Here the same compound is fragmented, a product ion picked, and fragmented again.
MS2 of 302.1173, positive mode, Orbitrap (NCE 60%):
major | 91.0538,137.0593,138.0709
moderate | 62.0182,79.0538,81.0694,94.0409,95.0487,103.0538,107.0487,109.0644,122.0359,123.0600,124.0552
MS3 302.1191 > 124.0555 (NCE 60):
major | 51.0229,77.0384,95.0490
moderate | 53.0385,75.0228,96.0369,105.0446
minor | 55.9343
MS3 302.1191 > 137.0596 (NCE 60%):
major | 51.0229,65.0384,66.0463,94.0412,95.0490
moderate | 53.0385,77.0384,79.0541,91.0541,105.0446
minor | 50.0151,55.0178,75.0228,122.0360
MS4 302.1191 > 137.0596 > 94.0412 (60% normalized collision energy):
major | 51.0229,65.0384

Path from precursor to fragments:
C17H17FNO3+ -(C10H10O3)-> C7H7FN+
C17H17FNO3+ -(C9H8FNO)-> C8H9O2+ -(C2H3O)-> C6H6O+
Ion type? [M+H]+
Provide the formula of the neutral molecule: C17H16FNO3
Report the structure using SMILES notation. COc1cccc2c1OC(C)C(=O)N(c1ccccc1F)C2
